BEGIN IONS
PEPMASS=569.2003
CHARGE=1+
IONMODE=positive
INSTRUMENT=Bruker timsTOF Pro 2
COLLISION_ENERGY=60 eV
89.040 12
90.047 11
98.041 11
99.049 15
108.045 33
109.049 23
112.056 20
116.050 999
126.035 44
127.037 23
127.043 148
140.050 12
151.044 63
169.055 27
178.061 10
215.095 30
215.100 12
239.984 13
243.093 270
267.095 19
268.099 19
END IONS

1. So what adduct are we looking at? [2M+H]+
2. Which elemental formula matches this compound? C16H13FN2O2
3. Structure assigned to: N-{4-[(3-cyanophenyl)methoxy]-3-fluorophenyl}acetamide
4. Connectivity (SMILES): CC(=O)Nc1ccc(OCc2cccc(C#N)c2)c(F)c1
